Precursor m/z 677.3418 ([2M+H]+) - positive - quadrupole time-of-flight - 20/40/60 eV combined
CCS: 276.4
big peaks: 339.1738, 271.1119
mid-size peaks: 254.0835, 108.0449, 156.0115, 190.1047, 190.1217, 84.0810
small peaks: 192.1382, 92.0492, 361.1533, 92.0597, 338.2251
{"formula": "C17H26N2O3S", "groups": "amide, sulfonamide, benzene ring", "smiles": "CC(C)CCC(=O)Nc1ccc(S(=O)(=O)NC2CCCC2)cc1", "name": "N-[4-(cyclopentylsulfamoyl)phenyl]-4-methylpentanamide"}
